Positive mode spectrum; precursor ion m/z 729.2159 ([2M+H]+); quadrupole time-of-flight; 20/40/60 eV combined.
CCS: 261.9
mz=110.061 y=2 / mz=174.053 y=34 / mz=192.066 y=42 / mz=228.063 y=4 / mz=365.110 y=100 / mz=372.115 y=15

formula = C18H15F3N2O3
precursor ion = C36H31F6N4O6+
fragments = 228.063 C11H9F3NO+, 192.066 C10H10NO3+
smiles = O=C(Nc1ccc(O)cc1)C1CC(=O)N(c2cccc(C(F)(F)F)c2)C1
